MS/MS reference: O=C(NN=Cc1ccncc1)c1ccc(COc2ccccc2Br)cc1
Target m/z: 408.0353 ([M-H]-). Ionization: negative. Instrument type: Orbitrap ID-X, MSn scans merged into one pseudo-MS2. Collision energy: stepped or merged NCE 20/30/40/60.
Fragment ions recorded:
INTENSE, >30% | 170.9442 [C6H4BrO-],78.9185 [Br-]
MODERATE, 5-30% | 237.0893 [C14H11N3O-],236.0815 [C14H10N3O-],209.0837 [C14H11NO-],208.0760 [C14H10NO-]
FAINT, <5% | 408.0332 [C20H15BrN3O2-],91.0424 [C6H5N-]
